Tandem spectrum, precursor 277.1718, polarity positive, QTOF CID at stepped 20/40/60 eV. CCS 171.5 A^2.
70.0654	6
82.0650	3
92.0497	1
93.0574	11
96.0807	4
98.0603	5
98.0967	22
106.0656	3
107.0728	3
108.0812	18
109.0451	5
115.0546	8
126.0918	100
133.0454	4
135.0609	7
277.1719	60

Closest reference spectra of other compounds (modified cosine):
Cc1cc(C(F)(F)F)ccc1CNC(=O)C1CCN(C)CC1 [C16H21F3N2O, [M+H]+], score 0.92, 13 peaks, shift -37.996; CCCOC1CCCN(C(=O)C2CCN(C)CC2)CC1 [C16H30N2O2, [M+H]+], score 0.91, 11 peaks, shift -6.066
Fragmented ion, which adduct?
[M+H]+
Based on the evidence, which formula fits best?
C16H21FN2O
What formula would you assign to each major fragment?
135.0609 C9H8F+, 126.0918 C7H12NO+, 115.0546 C9H7+, 109.0451 C7H6F+, 108.0812 C7H10N+, 98.0967 C6H12N+, 93.0574 C6H7N+, 70.0654 C4H8N+
From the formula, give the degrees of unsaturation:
7
What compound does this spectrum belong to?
N-[(1R,2S)-2-(3-fluorophenyl)cyclopropyl]-1-methylpiperidine-4-carboxamide
What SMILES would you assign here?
CN1CCC(C(=O)NC2CC2c2cccc(F)c2)CC1
